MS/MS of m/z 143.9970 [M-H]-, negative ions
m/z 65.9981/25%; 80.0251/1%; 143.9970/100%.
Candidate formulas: C4H4ClN3O (-0.1 ppm). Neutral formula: C4H4ClN3O. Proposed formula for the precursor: C4H3ClN3O-. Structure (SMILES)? Nc1n[nH]c(Cl)cc1=O. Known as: 3-Amino-6-chloropyridazin-4-ol. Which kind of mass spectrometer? Orbitrap ID-X. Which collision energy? merged NCE 20/30/60.
